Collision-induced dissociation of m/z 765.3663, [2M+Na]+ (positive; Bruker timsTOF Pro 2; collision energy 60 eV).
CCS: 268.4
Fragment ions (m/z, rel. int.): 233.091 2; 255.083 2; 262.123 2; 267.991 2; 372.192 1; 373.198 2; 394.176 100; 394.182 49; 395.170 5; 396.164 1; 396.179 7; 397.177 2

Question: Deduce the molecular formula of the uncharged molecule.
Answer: C17H29N3O4S
Question: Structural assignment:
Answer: CS(=O)(=O)N1CCC(CNC(=O)C2CN(C(=O)C3CCCCC3)C2)C1
